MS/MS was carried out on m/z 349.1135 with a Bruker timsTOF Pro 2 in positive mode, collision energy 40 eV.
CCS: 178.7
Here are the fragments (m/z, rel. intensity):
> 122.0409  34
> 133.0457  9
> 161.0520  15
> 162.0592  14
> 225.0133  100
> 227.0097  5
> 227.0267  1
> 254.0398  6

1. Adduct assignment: [M+H]+
2. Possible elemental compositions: C16H17FN4O2S (+1.7 ppm), C14H24Cl2F2O3 (-2.4 ppm), C13H21ClF4N2S (+3.5 ppm), C18H18ClFN2O2 (+6.1 ppm); 101 CHNOPSFCl formulas within 10 ppm
3. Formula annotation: C16H17FN4O2S
4. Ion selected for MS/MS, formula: C16H18FN4O2S+
5. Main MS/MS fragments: 254.0398 C10H9FN3O2S+, 225.0133 C9H6FN2O2S+, 162.0592 C6H12NO2S+, 161.0520 C9H6FN2+
6. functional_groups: nitrile, sulfonamide, benzene ring, pyrazole, aryl fluoride
7. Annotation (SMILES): N#CCN(C1CCCC1)S(=O)(=O)c1cnn(-c2ccccc2F)c1
